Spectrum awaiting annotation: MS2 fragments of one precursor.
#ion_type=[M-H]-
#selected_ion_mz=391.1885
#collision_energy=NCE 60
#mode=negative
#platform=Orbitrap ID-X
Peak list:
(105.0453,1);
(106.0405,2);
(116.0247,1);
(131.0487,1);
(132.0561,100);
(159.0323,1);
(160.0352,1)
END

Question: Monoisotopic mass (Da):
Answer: 392.1961
Question: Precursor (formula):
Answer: C21H23N6O2-
Question: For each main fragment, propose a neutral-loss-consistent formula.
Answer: 132.0561 C7H6N3-
Question: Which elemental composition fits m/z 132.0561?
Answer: C7H6N3-
Question: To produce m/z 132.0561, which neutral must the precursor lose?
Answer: C14H17N3O2
Question: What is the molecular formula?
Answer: C21H24N6O2
Question: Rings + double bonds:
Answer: 13
Question: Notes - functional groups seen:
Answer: amide; tertiary amine; benzene ring; piperazine; pyrimidine
Question: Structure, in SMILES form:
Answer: CCN1CCN(C(=O)c2ccc(NC(=O)c3nc(C)nc4[nH]ccc34)cc2)CC1
